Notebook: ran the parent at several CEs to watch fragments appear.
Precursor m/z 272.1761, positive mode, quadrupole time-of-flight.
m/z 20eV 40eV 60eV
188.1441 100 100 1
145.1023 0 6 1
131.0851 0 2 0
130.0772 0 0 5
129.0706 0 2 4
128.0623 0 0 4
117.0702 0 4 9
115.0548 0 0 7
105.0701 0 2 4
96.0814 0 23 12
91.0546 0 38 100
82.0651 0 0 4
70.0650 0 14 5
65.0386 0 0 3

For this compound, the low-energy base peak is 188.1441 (C13H18N+) and the high-energy base peak is 91.0546 (C7H7+).
Which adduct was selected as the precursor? [M+H]+. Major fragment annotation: 188.1441 C13H18N+, 96.0814 C6H10N+, 91.0546 C7H7+, 70.0650 C4H8N+. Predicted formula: C16H21N3O. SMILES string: c1cccc(CC2CCN(Cc3nnc(C)o3)CC2)c1.
